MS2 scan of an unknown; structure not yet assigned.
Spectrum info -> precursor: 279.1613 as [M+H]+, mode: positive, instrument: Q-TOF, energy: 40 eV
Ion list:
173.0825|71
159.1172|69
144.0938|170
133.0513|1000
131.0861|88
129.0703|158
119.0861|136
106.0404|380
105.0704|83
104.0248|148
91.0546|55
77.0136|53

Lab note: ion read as [M+H]+, so M = 279.1613 - 1.0073 = 278.1540 Da.
Even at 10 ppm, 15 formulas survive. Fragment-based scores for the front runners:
C14H19FN4O -1.0 ppm, 100%
C17H18N4 +3.2 ppm, 100%
C14H22N4S -9.0 ppm, 100%
Coverage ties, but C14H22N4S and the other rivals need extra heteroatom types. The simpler C17H18N4 is right (+3.2 ppm; RDBE 11).
Annotated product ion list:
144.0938 C11H12+, loss of C6H7N4
133.0513 C6H5N4+, loss of C11H14
129.0703 C10H9+, loss of C7H10N4
106.0404 C5H4N3+, loss of C12H15N
104.0248 C5H2N3+, loss of C12H17N
Fragmentation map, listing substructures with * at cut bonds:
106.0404 *c1cnc(C#N)cn1
104.0248 *c1cnc(C#N)cn1
What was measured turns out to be Cc1ccc(C2CCN(c3cnc(C#N)cn3)C2)c(C)c1, i.e. C17H18N4.
